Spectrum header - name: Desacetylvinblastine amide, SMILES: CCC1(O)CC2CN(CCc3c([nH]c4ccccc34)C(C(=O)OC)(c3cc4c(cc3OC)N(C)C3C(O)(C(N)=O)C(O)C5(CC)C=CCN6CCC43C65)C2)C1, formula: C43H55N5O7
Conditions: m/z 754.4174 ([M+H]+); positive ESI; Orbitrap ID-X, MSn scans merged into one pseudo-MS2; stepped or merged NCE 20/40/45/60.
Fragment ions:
M/Z        int        assignment
122.0960   33         C8H12N+
124.1118   100        C8H14N+
144.0806   87
295.1806   49         C19H23N2O+
337.1907   33         C21H25N2O2+
355.2016   45         C21H27N2O3+
412.2233   51
754.4166   82         C43H56N5O7+
